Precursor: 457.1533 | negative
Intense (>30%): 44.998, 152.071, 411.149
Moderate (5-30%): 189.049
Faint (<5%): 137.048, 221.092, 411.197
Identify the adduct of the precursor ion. [M+HCOO]-. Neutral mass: 412.1569. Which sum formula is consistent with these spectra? C21H24N4O3S. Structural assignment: COc1cccc(NC(=O)NCCn2nc(-c3ccsc3)cc2C2CC2)c1OC. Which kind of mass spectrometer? Orbitrap ID-X. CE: 15% (normalized).
